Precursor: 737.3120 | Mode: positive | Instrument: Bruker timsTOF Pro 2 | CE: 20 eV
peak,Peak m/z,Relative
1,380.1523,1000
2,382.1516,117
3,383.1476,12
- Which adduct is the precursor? [2M+Na]+
- State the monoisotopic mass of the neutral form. 357.1623
- Which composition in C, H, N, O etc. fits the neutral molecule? C18H23N5OS
- Annotate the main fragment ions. 380.1523 C18H23N5NaOS+
